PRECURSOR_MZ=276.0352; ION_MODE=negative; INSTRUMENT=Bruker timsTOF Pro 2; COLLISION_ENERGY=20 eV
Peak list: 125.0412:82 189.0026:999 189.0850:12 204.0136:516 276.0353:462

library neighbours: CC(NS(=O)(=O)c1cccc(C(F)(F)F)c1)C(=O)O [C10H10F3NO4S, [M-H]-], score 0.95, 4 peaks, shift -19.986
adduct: [M-H]-
neutral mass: 277.0420
candidate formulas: C10H12FNO5S (+1.6 ppm), C6H17ClN3O3PS (+2.9 ppm), C9H15Cl2F2NO2 (-8.4 ppm); 40 CHNOPSFCl formulas within 10 ppm
formula: C10H12FNO5S
smiles: COc1cc(S(=O)(=O)NC(C)C(=O)O)ccc1F
name: (2R)-2-(4-fluoro-3-methoxybenzenesulfonamido)propanoic acid
